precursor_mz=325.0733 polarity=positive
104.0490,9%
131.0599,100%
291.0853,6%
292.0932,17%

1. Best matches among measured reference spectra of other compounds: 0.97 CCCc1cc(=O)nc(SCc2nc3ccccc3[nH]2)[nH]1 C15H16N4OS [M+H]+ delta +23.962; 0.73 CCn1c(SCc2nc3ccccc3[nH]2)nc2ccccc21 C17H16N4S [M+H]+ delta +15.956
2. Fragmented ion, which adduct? [M+H]+
3. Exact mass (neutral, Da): 324.0657
4. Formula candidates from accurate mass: C12H14F2O8 (+1.1 ppm), C14H11F3N4S (+1.1 ppm), C7H15ClF2N4O6 (+3.7 ppm); 42 CHNOPSFCl formulas within 5 ppm
5. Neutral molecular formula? C14H11F3N4S
6. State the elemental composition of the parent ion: C14H12F3N4S+
7. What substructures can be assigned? thioether; benzene ring; imidazole; pyrimidine; trifluoromethyl
8. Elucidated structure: Cc1cc(C(F)(F)F)nc(SCc2nc3ccccc3[nH]2)n1
9. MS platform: Orbitrap ID-X
10. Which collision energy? 60% (normalized)
